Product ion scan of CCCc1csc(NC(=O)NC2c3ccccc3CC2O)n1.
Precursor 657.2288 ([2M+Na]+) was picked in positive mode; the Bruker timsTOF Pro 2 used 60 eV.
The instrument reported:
tall (above 30% of base peak): [165.046]
medium (5-30%): [167.053, 198.056]
short (below 5%): [172.077]
CCS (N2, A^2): 261.7
